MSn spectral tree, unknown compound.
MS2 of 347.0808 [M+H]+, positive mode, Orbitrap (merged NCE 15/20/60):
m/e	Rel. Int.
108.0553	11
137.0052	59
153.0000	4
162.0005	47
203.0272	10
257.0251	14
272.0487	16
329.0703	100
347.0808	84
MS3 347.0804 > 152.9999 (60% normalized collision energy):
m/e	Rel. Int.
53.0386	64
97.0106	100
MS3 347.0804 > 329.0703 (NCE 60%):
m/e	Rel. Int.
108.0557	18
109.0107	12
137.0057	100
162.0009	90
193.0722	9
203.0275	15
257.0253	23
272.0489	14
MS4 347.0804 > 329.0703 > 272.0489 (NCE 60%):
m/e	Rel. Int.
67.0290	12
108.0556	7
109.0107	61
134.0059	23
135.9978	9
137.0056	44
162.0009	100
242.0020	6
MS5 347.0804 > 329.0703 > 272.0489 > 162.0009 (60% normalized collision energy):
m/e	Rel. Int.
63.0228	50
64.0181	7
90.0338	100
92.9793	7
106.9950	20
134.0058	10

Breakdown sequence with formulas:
C15H15N4O4S+ -(C8H10N4O2)-> C7H5O2S+
C15H15N4O4S+ -(H2O)-> C15H13N4O3S+ -(C2H3NO)-> C13H10N3O2S+
FORMULA	C15H14N4O4S
SMILES	Cn1c(=O)c2nc(Sc3ccccc3C(=O)O)n(C)c2n(C)c1=O
